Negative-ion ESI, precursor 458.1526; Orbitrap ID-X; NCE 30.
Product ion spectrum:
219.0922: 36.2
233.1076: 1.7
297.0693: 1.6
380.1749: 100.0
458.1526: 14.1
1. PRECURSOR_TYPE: [M-H]-
2. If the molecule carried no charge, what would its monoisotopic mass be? 459.1617
3. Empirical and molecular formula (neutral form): C26H25N3O3S
4. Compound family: Organoheterocyclic compounds > Quinolines and derivatives > Phenylquinolines
5. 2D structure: CCC(NC(=O)c1c(NS(C)(=O)=O)c(-c2ccccc2)nc2ccccc12)c1ccccc1
6. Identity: Pavinetant
